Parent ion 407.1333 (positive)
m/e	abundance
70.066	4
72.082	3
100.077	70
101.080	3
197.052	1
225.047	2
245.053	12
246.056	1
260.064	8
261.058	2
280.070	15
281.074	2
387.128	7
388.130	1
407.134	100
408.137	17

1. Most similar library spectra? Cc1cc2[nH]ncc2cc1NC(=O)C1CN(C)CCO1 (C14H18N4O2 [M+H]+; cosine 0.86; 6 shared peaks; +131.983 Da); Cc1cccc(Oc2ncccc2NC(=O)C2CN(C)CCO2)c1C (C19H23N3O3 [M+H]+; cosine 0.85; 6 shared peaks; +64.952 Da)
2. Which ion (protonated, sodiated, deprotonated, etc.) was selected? [M+H]+
3. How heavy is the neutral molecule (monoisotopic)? 406.1253
4. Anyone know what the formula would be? C19H17F3N4O3
5. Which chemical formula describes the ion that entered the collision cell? C19H18F3N4O3+
6. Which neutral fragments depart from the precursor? FH (hydrogen fluoride) to 387.128
7. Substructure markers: 100.077 = methylene-morpholinium
8. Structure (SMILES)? CN1CCOC(c2nc(-c3ccc(Oc4ccccc4C(F)(F)F)nc3)no2)C1
9. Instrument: Bruker timsTOF Pro 2
10. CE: stepped 20/40/60 eV
11. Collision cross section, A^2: 208.9
